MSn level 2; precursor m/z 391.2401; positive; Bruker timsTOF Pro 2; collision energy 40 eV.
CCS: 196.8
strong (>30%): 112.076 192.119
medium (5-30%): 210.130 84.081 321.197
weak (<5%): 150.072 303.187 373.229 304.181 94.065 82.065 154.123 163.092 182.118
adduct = [M+H]+
neutral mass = 390.2319
precursor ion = C22H32FN2O3+
fragments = 321.197 C18H26FN2O2+, 210.130 C12H17FNO+, 192.119 C12H15FN+, 112.076 C6H10NO+, 84.081 C5H10N+
diagnostic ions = 84.081 = tetrahydropyridinium (piperidine type)
formula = C22H31FN2O3
rdbe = 8
groups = amide; alcohol; benzene ring; piperidine; aryl fluoride
smiles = CC(C)C(=O)N1CCC(C(=O)N2CCC(O)(Cc3cccc(F)c3)CC2)CC1
